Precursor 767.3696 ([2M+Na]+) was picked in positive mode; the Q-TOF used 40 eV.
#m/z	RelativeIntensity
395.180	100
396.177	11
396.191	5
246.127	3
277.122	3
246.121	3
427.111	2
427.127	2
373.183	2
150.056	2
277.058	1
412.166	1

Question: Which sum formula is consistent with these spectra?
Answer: C18H24N6O3
Question: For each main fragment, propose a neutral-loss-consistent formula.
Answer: 395.180 C18H24N6NaO3+
Question: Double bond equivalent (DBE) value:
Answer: 10
Question: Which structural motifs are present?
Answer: amide; lactam; pyrazole
Question: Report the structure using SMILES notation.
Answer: CCc1nnc(CNC(=O)C2CC(=O)N(C3CC3)C2c2cnn(C)c2C)o1
